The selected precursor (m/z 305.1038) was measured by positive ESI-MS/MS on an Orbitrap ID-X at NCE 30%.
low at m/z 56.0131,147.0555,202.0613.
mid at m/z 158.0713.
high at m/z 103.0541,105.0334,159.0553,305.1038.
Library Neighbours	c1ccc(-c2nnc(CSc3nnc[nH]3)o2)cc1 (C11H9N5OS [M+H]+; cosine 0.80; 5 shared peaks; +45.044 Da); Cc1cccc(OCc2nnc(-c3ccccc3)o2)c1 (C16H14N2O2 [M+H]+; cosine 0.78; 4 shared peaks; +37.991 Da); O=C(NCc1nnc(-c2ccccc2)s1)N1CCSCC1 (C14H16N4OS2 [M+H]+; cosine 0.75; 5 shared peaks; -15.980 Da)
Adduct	[M+H]+
Formula	C17H12N4O2
Smiles	c1nc2ccccc2c(=O)n1Cc1nnc(-c2ccccc2)o1
